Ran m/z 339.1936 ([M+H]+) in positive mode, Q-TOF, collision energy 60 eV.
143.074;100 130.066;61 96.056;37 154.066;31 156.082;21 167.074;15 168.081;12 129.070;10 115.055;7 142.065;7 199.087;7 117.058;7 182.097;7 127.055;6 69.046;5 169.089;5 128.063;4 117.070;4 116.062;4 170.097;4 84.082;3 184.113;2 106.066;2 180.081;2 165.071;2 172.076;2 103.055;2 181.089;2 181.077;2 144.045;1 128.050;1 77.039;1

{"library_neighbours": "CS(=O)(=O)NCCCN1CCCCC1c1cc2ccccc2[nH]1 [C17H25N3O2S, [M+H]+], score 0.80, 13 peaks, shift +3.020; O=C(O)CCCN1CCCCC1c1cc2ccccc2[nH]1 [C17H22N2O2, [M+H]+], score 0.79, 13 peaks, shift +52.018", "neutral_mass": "338.1855", "candidate_formulas": "C18H22N6O (+2.4 ppm), C22H26O3 (-5.5 ppm), C13H22F4N6 (+6.3 ppm); 35 CHNOPSFCl formulas within 10 ppm", "formula": "C18H22N6O", "precursor_ion": "C18H23N6O+", "groups": "urea, benzene ring, indole, piperidine", "smiles": "Cn1cnc(CNC(=O)N2CCC(c3c[nH]c4ccccc34)CC2)n1"}
